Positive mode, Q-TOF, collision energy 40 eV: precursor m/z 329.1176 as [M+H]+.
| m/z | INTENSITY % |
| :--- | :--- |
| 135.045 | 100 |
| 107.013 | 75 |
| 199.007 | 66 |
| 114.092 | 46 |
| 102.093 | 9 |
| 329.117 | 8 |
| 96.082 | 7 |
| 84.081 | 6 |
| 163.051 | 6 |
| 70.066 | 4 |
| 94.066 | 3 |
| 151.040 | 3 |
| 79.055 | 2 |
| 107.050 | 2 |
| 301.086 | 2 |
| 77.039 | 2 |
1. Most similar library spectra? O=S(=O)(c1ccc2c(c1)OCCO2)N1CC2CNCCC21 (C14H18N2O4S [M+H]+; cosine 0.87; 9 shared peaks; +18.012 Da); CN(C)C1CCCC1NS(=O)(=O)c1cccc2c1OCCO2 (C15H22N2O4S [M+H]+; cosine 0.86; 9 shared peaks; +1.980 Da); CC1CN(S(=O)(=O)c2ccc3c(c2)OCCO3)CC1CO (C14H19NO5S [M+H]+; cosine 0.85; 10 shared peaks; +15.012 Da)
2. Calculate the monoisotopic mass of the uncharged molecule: 328.1093
3. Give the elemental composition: C14H20N2O5S
4. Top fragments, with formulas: 199.007 C8H7O4S+; 135.045 C8H7O2+; 114.092 C6H12NO+; 107.013 C6H3O2+; 102.093 C5H12NO+
5. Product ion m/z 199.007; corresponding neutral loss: C6H14N2O
6. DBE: 6
7. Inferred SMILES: O=S(=O)(NCC1CNCCCO1)c1cccc2c1OCCO2
